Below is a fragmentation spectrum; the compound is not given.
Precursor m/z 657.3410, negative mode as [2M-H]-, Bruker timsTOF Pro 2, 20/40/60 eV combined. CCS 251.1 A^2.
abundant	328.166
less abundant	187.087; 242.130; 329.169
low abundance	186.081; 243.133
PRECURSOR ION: C36H45N6O6-
FRAGMENTS: 328.166 C18H22N3O3-, 242.130 C14H16N3O-, 187.087 C11H11N2O-
FORMULA: C18H23N3O3
GROUPS: carboxylic acid; amide; tertiary amine; benzene ring; indole; piperazine
SMILES: CC(CC(=O)O)N1CCN(C(=O)c2cn(C)c3ccccc23)CC1
